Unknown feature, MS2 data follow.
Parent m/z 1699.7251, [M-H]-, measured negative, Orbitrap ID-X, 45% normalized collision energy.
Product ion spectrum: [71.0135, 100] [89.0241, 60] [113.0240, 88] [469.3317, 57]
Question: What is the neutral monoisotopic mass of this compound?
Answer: 1700.7305
Question: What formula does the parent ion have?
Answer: C77H119O41-
Question: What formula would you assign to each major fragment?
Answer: 113.0240 C5H5O3-, 89.0241 C3H5O3-, 71.0135 C3H3O2-
Question: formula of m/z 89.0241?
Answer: C3H5O3-
Question: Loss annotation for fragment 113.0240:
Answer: C72H114O38
Question: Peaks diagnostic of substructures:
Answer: 113.0240 = hexuronic-acid or hexose ring fragment
Question: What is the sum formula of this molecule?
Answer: C77H120O41
Question: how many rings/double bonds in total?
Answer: 18
Question: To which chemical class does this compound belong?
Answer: Lipids and lipid-like molecules > Prenol lipids > Terpene glycosides
Question: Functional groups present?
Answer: carboxylic acid; ester; aldehyde; alcohol; glycoside
Question: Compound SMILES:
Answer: CC(=O)OC1C(C)OC(OC(=O)C23CCC(C)(C)CC2C2=CCC4C5(C)CCC(OC6OC(C(=O)O)C(O)C(OC7OCC(O)C(O)C7O)C6OC6OC(CO)C(O)C(O)C6O)C(C)(C=O)C5CCC4(C)C2(C)CC3)C(OC2OC(C)C(OC3OCC(O)C(OC4OCC(O)C(O)C4O)C3O)C(OC3OC(CO)C(O)C(O)C3O)C2O)C1O
